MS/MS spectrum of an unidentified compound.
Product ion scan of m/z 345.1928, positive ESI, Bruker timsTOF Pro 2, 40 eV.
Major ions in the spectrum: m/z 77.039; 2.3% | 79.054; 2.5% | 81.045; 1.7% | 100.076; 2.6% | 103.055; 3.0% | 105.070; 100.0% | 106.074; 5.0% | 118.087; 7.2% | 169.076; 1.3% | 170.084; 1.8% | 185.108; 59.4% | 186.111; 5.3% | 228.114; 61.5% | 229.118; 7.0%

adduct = [M+H]+
neutral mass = 344.1848
precursor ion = C18H25N4O3+
fragments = 228.114 C13H14N3O+, 185.108 C12H13N2+, 118.087 C5H12NO2+, 105.070 C8H9+, 103.055 C8H7+
diagnostic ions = 77.039 = phenyl
formula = C18H24N4O3
rdbe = 9
groups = alcohol, urea, benzene ring, pyrrolidine, imidazole
smiles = O=C(NCc1nccn1CCc1ccccc1)N1CC(O)CC1CO
